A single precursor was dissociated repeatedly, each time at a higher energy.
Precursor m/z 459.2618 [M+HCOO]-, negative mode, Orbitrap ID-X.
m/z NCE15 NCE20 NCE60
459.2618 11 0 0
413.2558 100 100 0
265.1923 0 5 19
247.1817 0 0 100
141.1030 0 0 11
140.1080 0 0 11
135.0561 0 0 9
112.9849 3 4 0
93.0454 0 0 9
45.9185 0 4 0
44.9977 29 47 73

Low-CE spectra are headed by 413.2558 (C23H33N4O3-); high-CE spectra are headed by 247.1817 (C15H23N2O-).
FRAGMENTS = 413.2558 C23H33N4O3-; 265.1923 C15H25N2O2-; 247.1817 C15H23N2O-; 141.1030 C7H13N2O-; 140.1080 C8H14NO-
FORMULA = C23H34N4O3
SMILES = C1CCCCC1CC(=O)NC1CCC(C(=O)NCc2ccc(NC(C)=O)nc2)CC1
